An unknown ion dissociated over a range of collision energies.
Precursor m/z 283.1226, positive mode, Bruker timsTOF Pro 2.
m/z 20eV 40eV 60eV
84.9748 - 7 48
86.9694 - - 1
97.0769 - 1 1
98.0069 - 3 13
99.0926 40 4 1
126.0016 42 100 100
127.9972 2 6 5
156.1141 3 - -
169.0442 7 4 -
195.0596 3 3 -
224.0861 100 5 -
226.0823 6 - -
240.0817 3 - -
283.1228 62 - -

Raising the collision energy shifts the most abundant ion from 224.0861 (C10H14N3OS+) to 126.0016 (C5H4NOS+).
Q: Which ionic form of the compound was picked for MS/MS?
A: [M+H]+
Q: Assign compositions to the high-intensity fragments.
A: 224.0861 C10H14N3OS+; 126.0016 C5H4NOS+; 99.0926 C5H11N2+; 98.0069 C4H4NS+
Q: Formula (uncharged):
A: C12H18N4O2S
Q: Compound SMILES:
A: CNC(=O)CN1CCN(C(=O)c2csnc2C)CC1
